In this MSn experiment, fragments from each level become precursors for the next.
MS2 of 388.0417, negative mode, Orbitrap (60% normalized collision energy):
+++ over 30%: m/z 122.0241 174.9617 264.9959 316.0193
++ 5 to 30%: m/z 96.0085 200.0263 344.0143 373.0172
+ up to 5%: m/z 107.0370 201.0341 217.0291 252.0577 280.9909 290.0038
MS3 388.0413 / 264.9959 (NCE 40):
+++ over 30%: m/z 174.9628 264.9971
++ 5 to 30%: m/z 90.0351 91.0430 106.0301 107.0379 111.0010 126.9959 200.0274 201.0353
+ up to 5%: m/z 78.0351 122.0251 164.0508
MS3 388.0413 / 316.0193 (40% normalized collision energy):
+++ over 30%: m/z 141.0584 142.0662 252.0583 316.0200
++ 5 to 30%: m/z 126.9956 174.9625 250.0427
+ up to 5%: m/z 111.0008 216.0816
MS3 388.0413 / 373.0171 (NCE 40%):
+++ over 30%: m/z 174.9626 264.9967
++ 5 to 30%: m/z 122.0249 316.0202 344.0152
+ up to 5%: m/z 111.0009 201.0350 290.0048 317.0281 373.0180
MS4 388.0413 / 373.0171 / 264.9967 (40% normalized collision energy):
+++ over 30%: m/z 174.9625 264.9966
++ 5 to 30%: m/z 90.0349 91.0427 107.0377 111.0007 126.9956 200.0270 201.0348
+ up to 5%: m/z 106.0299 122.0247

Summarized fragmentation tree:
C19H15ClNO4S-, minus CH3 gives C18H12ClNO4S-
ADDUCT: [M-H]-
FORMULA: C19H16ClNO4S
SMILES: COc1ccc(Oc2ccc(NS(=O)(=O)c3ccc(Cl)cc3)cc2)cc1
